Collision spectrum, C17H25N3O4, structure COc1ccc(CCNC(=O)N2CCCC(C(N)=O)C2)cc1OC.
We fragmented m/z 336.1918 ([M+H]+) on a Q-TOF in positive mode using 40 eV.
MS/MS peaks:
mass, Intensity, Ion
84.0807, 1.00, C5H10N+
112.0760, 0.70, C6H10NO+
165.0914, 0.43, C10H13O2+
127.0868, 0.39, C6H11N2O+
129.1026, 0.22, C6H13N2O+
155.0820, 0.11, C7H11N2O2+
94.0652, 0.11, C6H8N+
150.0681, 0.11, C7H8N3O+
100.0756, 0.08, C5H10NO+
110.0603, 0.07, C6H8NO+
208.0972, 0.06, C11H14NO3+
138.0553, 0.03, C7H8NO2+
105.0703, 0.03, C8H9+
67.0542, 0.02, C5H7+
